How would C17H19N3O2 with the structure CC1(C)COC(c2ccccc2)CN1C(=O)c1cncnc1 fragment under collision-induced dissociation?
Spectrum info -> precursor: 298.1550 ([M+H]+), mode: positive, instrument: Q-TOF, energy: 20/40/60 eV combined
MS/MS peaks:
strong (>30%): 298.1557 [C17H20N3O2+] 190.1235 [C12H16NO+]
medium (5-30%): 130.0660 [C9H8N+] 128.0514 [C9H6N+] 119.0733 [C8H9N+] 109.0403 [C5H5N2O+] 91.0549 [C7H7+] 82.0297 [C4H4NO+]
Collision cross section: 167.4
